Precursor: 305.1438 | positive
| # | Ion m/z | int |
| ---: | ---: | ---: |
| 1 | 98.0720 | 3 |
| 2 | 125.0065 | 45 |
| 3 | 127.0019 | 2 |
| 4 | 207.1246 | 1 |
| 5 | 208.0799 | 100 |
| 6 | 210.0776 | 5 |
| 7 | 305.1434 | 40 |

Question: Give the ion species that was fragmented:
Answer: [M+H]+
Question: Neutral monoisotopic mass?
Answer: 304.1358
Question: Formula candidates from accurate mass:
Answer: C15H20N4OS (+2.4 ppm), C17H21ClN2O (+7.5 ppm), C7H19ClF2N8O (+8.8 ppm), C19H22ClF (-9.5 ppm); 32 CHNOPSFCl formulas within 10 ppm
Question: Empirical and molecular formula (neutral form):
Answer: C15H20N4OS
Question: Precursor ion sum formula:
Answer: C15H21N4OS+
Question: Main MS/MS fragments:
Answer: 208.0799 C11H14NOS+, 125.0065 C6H5OS+
Question: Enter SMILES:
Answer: Cc1nc(C)n(C2CCCN(C(=O)c3sccc3C)C2)n1
Question: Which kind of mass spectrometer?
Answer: Bruker timsTOF Pro 2
Question: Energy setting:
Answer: 20 eV
Question: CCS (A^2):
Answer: 167.2
